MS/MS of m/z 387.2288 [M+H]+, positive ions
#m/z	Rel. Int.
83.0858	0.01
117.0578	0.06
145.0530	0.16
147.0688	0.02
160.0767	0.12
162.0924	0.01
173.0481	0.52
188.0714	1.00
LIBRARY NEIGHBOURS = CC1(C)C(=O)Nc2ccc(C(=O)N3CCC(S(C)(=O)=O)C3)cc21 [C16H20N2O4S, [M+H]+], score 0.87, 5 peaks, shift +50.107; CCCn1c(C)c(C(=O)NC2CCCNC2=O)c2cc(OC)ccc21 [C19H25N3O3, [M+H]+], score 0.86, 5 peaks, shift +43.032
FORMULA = C22H30N2O4
GROUPS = amide, alcohol, methoxy, benzene ring, indole
SMILES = COc1ccc2c(c1)c(C(=O)NCC1(O)CCOC1)c(C)n2C1CCCCC1
INSTRUMENT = Bruker timsTOF Pro 2
COLLISION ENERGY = 60 eV
CCS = 201.8
